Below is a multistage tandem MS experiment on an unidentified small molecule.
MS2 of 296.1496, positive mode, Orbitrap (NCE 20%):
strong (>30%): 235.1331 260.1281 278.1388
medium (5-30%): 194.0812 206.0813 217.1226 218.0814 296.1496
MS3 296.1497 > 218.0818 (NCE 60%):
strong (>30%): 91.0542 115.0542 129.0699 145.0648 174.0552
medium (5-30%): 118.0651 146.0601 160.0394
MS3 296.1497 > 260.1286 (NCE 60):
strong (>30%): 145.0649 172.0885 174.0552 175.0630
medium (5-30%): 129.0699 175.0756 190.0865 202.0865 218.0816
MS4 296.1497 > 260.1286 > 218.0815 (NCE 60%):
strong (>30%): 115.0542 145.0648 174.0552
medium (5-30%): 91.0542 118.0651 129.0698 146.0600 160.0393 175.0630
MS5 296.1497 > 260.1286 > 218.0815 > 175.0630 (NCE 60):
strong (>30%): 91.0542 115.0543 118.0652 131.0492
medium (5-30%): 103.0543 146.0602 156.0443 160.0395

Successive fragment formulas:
C15H22NO5+ -(C3H10O2)-> C12H12NO3+
C15H22NO5+ -(H4O2)-> C15H18NO3+ -(C3H6)-> C12H12NO3+ -(C2H3O)-> C10H9NO2+
1. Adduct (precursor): [M+H]+
2. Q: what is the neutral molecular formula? C15H21NO5
3. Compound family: Isoindoles and derivatives / Isoindoles
4. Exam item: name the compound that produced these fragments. Arcopiniol C
5. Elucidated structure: O=C1NCc2c1cc(OCC(O)C(C)(C)O)c(C)c2OC
